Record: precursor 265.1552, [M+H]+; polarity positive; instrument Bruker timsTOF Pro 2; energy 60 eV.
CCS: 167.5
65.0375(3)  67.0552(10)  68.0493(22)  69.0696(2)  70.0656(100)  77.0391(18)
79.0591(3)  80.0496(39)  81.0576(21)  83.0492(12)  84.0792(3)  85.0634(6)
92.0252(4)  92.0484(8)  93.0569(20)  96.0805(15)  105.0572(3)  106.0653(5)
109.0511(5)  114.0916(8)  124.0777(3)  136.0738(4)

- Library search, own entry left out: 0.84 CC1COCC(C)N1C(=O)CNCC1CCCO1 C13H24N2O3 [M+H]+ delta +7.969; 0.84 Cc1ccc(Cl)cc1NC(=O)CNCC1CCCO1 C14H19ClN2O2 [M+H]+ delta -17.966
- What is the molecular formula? C14H20N2O3
- How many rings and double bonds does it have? 6
- Structure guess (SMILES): O(C)c1cccc(NC(=O)CNCC2CCCO2)c1
